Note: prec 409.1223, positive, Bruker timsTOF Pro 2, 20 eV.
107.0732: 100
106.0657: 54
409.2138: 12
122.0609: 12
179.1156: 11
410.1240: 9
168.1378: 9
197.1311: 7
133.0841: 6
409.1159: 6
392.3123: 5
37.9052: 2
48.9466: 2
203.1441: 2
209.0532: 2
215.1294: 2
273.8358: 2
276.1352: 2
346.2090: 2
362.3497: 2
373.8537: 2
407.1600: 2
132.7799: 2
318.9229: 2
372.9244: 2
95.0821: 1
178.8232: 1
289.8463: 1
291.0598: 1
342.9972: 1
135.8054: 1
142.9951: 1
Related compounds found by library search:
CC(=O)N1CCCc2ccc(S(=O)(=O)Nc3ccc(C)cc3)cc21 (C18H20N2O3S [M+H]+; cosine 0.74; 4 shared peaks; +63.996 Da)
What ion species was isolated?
[M+H]+
Which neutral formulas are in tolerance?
C22H20N2O4S (+1.6 ppm), C25H17ClN4 (+2.1 ppm), C15H21FN2O10 (-7.3 ppm); 207 CHNOPSFCl formulas within 10 ppm
Best-fit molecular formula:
C22H20N2O4S
Determine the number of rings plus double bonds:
14
Structure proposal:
CN(c1ccccc1)S(=O)(=O)c1cccc(NC(=O)c2ccc3c(c2)CCO3)c1
